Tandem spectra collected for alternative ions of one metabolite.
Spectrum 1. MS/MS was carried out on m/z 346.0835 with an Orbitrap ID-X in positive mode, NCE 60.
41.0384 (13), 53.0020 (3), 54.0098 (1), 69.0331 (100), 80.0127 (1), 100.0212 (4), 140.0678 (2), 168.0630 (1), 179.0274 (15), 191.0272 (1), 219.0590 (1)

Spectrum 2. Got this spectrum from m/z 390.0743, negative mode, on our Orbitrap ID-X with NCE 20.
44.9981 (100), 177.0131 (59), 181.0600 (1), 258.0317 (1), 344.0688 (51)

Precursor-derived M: 345.0762 from 346.0835 as [M+H]+; 345.0761 from 390.0743 as [M+HCOO]-.
Formula: C14H14F3N3O2S
Fragments: from the [M+H]+ precursor, 179.0274 C8H7N2OS+, 69.0331 C4H5O+, 53.0020 C3HO+, 41.0384 C3H5+
Smiles: O=C(NCC(F)(F)F)C(C)Cn1nc(-c2cccs2)ccc1=O
